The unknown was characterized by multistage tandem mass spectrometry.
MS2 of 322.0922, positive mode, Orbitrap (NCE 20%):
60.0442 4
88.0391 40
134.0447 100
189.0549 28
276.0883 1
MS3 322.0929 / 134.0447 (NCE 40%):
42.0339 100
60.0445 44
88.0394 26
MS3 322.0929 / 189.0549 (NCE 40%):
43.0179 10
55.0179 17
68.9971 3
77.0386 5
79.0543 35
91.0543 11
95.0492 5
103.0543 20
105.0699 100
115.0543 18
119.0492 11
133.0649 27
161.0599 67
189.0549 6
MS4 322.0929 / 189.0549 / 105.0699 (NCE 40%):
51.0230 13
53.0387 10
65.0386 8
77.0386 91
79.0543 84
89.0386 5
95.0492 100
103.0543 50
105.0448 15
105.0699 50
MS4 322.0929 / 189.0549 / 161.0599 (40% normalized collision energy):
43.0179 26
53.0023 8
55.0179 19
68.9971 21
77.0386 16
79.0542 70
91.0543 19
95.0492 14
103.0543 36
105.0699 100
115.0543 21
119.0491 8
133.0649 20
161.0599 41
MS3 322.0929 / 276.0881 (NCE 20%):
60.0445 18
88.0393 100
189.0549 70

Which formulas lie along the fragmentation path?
C15H16NO7+, minus C11H8O3 gives C4H8NO4+
C15H16NO7+, minus C4H7NO4 gives C11H9O3+, minus CO gives C10H9O2+
C15H16NO7+, minus CH2O2 gives C14H14NO5+
Precursor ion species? [M+H]+
Which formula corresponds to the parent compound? C15H15NO7
2D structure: Cc1cc(=O)oc2c(CN(CC(=O)O)CC(=O)O)c(O)ccc12
So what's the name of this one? Calcein Blue
